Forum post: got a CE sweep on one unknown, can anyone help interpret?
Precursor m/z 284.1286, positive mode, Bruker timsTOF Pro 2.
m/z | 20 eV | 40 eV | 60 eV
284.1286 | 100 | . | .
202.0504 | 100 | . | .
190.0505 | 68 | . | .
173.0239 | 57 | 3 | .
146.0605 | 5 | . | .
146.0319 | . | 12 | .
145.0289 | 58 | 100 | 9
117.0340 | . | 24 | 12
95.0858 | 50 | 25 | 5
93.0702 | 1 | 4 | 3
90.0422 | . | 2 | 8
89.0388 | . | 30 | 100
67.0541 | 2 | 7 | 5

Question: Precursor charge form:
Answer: [M+H-H2O]+
Question: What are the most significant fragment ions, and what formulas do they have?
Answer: 202.0504 C11H8NO3+; 190.0505 C10H8NO3+; 173.0239 C10H5O3+; 145.0289 C9H5O2+; 117.0340 C8H5O+; 95.0858 C7H11+
Question: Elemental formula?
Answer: C17H19NO4
Question: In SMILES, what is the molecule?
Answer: c1ccc2c(=O)oc(C(=O)NCC3CCCC(O)C3)cc2c1
